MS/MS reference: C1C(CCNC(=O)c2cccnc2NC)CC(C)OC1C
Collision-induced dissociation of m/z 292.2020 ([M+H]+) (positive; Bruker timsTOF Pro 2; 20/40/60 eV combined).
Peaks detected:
ions = [
    (78.035,17),
    (80.051,14),
    (92.038,3),
    (107.061,10),
    (108.045,34),
    (135.056,100),
    (274.192,2),
    (292.203,69)
]
